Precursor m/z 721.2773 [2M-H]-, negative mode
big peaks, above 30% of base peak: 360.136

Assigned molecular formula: C21H19N3O3. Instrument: Bruker timsTOF Pro 2. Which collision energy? 20 eV. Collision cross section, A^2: 268.3.
